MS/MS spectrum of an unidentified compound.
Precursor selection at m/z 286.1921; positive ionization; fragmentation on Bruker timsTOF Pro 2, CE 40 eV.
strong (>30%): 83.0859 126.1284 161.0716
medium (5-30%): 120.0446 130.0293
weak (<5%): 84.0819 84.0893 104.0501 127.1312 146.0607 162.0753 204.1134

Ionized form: [M+H]+. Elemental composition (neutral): C17H23N3O. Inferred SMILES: CC(C1CCC1)N(C)Cc1nc2ccccc2c(=O)n1C. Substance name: 2-{[(1-cyclobutylethyl)(methyl)amino]methyl}-3-methyl-3,4-dihydroquinazolin-4-one.
